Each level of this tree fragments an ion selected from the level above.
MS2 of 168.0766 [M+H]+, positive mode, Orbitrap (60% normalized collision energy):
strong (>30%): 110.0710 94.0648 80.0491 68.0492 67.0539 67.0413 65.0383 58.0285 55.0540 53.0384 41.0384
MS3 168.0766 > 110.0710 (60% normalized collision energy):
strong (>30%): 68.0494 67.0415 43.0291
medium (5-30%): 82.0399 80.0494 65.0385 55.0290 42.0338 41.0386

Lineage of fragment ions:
C7H10N3O2+ -(C2H2O2)-> C5H8N3+
{"formula": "C7H9N3O2", "smiles": "O=C(O)Cn1cc(C2CC2)nn1"}
